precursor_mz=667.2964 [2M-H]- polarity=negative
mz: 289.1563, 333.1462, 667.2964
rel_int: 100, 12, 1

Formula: C17H22N2O5
Fragments: 333.1462 C17H21N2O5-, 289.1563 C16H21N2O3-
Smiles: CC1(C)CN(C(=O)C2CC2)CCN1C(=O)c1ccoc1CC(=O)O
Instrument: Bruker timsTOF Pro 2
Collision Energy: 20 eV
Ccs: 246.7
